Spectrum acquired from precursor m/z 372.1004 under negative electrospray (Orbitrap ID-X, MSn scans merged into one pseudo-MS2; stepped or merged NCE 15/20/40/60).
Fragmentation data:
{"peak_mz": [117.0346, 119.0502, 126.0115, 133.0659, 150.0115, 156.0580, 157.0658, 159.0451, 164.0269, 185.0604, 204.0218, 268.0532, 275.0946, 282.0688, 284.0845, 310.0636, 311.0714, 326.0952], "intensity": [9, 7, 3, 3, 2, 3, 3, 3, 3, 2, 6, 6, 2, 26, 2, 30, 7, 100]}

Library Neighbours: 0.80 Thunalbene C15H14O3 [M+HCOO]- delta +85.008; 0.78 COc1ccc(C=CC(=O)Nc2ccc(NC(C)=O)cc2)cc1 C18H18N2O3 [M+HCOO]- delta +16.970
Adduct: [M+HCOO]-
Formula: C19H18ClNO2
Fragments: 326.0952 C19H17ClNO2-, 311.0714 C18H14ClNO2-, 310.0636 C18H13ClNO2-, 282.0688 C17H13ClNO-, 268.0532 C16H11ClNO-, 204.0218 C11H7ClNO-, 119.0502 C8H7O-, 117.0346 C8H5O-
Smiles: COc1ccc(C2CC(=O)C=C(Nc3ccc(Cl)cc3)C2)cc1
